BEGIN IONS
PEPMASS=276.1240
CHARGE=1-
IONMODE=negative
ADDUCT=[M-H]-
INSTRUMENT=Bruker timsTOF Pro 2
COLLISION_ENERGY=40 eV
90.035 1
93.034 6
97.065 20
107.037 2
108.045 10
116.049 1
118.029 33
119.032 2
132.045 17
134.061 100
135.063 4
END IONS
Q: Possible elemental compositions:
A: C13H21F2NOS (+0.3 ppm), C15H19NO4 (-0.5 ppm), C8H16FN7O3 (+5.1 ppm), C16H15N5 (-5.3 ppm), C11H15N7O2 (+9.2 ppm); 16 CHNOPSFCl formulas within 10 ppm
Q: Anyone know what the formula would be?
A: C15H19NO4
Q: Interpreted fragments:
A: 134.061 C8H8NO-, 132.045 C8H6NO-, 118.029 C7H4NO-, 108.045 C6H6NO-, 97.065 C6H9O-
Q: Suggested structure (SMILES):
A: CC(C)(CC(=O)O)CC(=O)N1CCOc2ccccc21
